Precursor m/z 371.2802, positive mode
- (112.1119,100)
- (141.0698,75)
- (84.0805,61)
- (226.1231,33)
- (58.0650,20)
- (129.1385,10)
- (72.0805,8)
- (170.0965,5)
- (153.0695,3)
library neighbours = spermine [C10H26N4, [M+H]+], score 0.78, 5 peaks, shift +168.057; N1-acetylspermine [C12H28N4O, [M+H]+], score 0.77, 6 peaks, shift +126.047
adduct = [M+H]+
neutral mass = 370.2733
formula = C22H34N4O
precursor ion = C22H35N4O+
fragments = 141.0698 C11H9+; 112.1119 C7H14N+; 84.0805 C5H10N+
smiles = NCCCNCCCCNCCCNC(=O)Cc1cccc2ccccc12
name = Naspm
instrument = Orbitrap ID-X
collision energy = NCE 60%
